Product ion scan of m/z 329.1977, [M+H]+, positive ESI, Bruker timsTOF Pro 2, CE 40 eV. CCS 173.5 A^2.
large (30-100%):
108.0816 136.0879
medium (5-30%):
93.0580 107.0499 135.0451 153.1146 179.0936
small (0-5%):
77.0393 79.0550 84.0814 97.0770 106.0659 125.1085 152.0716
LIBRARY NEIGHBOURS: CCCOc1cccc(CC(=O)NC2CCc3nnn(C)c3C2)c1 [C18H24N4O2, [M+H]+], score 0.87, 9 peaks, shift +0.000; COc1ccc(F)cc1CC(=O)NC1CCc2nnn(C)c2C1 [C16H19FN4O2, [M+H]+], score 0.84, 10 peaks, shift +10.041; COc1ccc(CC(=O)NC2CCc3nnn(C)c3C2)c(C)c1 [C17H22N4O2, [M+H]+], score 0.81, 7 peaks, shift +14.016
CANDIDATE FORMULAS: C9H26FN8O2P (+1.2 ppm), C18H24N4O2 (+1.5 ppm), C10H29ClN8S (-6.1 ppm), C11H29FN6S2 (+7.6 ppm); 30 CHNOPSFCl formulas within 10 ppm
FORMULA: C18H24N4O2
SMILES: CC(C)Oc1ccccc1CC(=O)NC1CCc2nnn(C)c2C1
NAME: N-(1-methyl-4,5,6,7-tetrahydro-1H-1,2,3-benzotriazol-6-yl)-2-[2-(propan-2-yloxy)phenyl]acetamide
